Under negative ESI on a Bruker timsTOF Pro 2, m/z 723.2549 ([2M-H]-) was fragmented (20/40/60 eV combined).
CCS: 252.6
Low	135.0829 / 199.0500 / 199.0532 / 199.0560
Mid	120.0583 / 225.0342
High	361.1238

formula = C18H22N2O4S
precursor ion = C36H43N4O8S2-
smiles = COc1ccc(C)cc1CC(=O)Nc1cc(S(N)(=O)=O)cc(C)c1C
